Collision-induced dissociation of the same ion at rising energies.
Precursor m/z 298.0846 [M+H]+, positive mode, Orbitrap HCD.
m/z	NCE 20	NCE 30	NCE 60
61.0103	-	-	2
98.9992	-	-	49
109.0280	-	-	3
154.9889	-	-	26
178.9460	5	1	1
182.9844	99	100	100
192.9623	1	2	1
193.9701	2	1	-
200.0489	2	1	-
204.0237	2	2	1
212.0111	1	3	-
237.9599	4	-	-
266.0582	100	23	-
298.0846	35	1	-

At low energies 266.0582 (C13H13ClNO3+) dominates the spectrum; 182.9844 (C8H4ClO3+) does so at high energies.
- Fragment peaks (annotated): 266.0582 C13H13ClNO3+; 182.9844 C8H4ClO3+; 154.9889 C7H4ClO2+
- What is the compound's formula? C14H16ClNO4
- What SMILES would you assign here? COC1CCN(C(=O)c2ccc(C(=O)O)cc2Cl)CC1
